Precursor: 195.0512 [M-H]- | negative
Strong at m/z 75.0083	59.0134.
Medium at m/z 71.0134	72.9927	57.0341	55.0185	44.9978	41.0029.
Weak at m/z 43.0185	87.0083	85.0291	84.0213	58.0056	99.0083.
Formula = C6H12O7
Fragments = 75.0083 C2H3O3-, 72.9927 C2HO3-, 71.0134 C3H3O2-, 59.0134 C2H3O2-, 57.0341 C3H5O-, 55.0185 C3H3O-, 44.9978 CHO2-, 41.0029 C2HO-
Groups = carboxylic acid; alcohol
Smiles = O=C(O)C(O)C(O)C(O)C(O)CO
Name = gluconic acid
Reported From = Escherichia coli, Arabidopsis thaliana, Vicia faba and others
Instrument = Orbitrap ID-X
Collision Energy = NCE 60
